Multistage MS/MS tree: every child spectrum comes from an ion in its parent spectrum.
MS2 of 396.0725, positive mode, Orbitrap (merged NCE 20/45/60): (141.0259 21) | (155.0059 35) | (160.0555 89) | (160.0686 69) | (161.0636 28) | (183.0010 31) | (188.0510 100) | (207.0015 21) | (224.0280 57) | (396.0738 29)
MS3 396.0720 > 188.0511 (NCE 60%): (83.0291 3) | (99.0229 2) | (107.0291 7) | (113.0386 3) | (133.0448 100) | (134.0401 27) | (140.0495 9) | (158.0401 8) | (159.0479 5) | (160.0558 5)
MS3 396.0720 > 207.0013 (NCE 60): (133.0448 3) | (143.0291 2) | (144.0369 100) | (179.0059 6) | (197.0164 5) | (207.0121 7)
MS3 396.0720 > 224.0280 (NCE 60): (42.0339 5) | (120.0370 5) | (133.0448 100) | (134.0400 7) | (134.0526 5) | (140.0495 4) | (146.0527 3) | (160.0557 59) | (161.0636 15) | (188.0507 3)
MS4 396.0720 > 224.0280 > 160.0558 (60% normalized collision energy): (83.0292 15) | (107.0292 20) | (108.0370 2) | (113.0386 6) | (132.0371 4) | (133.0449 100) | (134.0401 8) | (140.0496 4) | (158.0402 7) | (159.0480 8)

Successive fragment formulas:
C18H14ClF3N3O2+ -(C7H7ClF2N2O)-> C11H7FNO+
C18H14ClF3N3O2+ -(C7H9F2N3O)-> C11H5ClFO+
{"adduct": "[M+H]+", "formula": "C18H13ClF3N3O2", "name": "Bay 41-4109 racemate", "smiles": "COC(=O)C1=C(C)NC(c2ncc(F)cc2F)=NC1c1ccc(F)cc1Cl"}
